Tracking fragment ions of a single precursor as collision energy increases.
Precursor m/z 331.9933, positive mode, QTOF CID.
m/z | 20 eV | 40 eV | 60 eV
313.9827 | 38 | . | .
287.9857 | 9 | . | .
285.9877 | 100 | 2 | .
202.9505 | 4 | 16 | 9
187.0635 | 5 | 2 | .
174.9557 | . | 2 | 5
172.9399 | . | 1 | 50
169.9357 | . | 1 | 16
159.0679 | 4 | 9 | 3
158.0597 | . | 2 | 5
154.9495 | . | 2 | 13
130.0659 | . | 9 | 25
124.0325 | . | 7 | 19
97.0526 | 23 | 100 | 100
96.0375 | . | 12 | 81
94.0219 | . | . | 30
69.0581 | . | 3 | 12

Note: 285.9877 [C11H10BrFNO2+] is the top peak at low CE, replaced by 97.0526 [C5H7NO+] once the energy is high.
Which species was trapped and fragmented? [M+H]+
Product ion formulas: 313.9827 C12H10BrFNO3+, 285.9877 C11H10BrFNO2+, 202.9505 C7H5BrFO+, 172.9399 C6H3BrF+, 169.9357 C6H3BrO+, 154.9495 C6H4Br+, 124.0325 C7H5FO+, 97.0526 C5H7NO+
Provide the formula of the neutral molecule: C12H11BrFNO4
2D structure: O=C(COc1ccc(Br)cc1F)NC1(C(=O)O)CC1
